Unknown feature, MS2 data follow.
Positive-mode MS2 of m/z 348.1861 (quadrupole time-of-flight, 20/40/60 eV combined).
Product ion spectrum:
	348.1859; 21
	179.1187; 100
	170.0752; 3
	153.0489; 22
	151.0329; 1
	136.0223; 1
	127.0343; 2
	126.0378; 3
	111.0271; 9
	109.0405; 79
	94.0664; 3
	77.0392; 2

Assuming [M+H]+, what neutral mass results? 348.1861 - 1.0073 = 347.1788 Da.
34 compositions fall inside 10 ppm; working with C17H25N5OS (+2.4 ppm; RDBE 8).
Here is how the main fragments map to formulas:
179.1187 C10H15N2O+, loss of C7H11N3S
170.0752 C7H12N3S+, loss of C10H14N2O
153.0489 C7H9N2S+, loss of C10H17N3O
126.0378 C6H8NS+, loss of C11H18N4O
109.0405 C5H5N2O+, loss of C12H21N3S
Fragment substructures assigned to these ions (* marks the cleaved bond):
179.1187 *C(=O)c1cnn(C(CC)CC)c1C
170.0752 *NC1CCc2nc(N)sc2C1
153.0489 *C1CCc2nc(N)sc2C1
109.0405 *C(=O)c1cnn(*)c1C
Structure: C1Cc2nc(N)sc2CC1NC(=O)c1cnn(C(CC)CC)c1C (C17H25N5OS).
